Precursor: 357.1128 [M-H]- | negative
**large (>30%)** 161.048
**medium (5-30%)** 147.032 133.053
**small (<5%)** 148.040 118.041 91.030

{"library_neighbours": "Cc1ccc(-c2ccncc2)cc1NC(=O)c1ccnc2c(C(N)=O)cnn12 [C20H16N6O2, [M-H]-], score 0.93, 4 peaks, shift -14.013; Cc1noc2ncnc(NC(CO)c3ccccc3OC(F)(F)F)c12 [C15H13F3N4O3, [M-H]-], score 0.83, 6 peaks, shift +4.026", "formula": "C18H19ClN4O2", "smiles": "Cc1noc2ncnc(NCC3(c4cccc(Cl)c4)CCOCC3)c12", "instrument": "Bruker timsTOF Pro 2", "collision_energy": "60 eV", "ccs": "184.6"}
